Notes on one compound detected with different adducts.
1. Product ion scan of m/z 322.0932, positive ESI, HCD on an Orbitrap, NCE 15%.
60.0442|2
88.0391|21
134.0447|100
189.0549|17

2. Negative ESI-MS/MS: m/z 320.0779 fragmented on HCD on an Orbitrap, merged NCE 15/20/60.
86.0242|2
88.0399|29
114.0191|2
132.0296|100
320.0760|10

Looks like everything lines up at 321.0859 from 322.0932 as [M+H]+, 321.0852 from 320.0779 as [M-H]- neutral.
Q: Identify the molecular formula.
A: C15H15NO7
Q: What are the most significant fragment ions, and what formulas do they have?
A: from the [M+H]+ precursor, 189.0549 C11H9O3+, 134.0447 C4H8NO4+, 88.0391 C3H6NO2+
Q: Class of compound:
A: Hydroxycoumarins
Q: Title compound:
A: Calcein Blue
Q: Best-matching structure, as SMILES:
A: Cc1cc(=O)oc2c(CN(CC(=O)O)CC(=O)O)c(O)ccc12
